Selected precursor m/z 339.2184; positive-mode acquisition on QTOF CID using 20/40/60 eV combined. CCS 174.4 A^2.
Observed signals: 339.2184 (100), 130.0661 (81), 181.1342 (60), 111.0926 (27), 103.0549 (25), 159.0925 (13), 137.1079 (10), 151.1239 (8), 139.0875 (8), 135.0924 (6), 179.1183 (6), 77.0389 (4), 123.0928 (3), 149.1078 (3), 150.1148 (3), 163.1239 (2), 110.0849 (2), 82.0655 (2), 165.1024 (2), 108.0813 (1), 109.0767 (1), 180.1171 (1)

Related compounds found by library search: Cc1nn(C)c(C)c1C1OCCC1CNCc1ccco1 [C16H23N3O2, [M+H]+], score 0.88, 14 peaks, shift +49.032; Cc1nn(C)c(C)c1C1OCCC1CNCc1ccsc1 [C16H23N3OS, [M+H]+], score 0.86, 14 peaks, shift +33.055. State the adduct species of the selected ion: [M+H]+. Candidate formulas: C20H26N4O (+1.4 ppm), C14H28F2N4O3 (-5.4 ppm), C16H32ClFN2O2 (-7.4 ppm), C20H31FOS (+9.3 ppm); 26 CHNOPSFCl formulas within 10 ppm. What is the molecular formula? C20H26N4O. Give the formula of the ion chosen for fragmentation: C20H27N4O+. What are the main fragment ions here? 181.1342 C10H17N2O+; 130.0661 C9H8N+; 111.0926 C6H11N2+. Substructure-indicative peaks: 77.0389 = phenyl. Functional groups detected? secondary amine; nitrile; benzene ring; pyrazole. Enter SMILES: Cc1nn(C)c(C)c1C1OCCC1CNC(C)c1ccc(C#N)cc1.
